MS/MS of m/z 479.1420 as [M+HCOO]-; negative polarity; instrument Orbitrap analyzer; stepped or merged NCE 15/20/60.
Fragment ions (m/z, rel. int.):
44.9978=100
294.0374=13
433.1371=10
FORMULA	C22H27ClN2O3S
SMILES	Cc1ccc(N(CC(=O)NC2CCCCC2)S(=O)(=O)c2ccc(Cl)cc2)cc1C
